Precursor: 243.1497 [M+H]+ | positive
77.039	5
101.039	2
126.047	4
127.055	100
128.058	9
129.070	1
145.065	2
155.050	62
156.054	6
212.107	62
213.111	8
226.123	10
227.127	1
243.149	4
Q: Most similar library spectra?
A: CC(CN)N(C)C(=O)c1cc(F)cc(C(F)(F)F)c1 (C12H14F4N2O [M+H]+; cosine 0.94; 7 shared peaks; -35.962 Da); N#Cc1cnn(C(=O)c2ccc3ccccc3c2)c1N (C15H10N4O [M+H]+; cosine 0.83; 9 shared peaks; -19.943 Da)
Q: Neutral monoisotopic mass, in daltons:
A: 242.1419
Q: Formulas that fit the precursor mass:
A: C15H18N2O (+2.1 ppm), C12H19FN2O2 (-2.6 ppm), C14H23ClO (-5.4 ppm), C8H15FN8 (+8.5 ppm); 8 CHNOPSFCl formulas within 10 ppm
Q: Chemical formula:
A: C15H18N2O
Q: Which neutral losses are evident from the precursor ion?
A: H3N (ammonia) to 226.123, CH5N (methylamine) to 212.107
Q: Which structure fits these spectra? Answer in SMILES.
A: CC(CN)N(C)C(=O)c1ccc2ccccc2c1
Q: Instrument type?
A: Bruker timsTOF Pro 2
Q: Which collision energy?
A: 20/40/60 eV combined
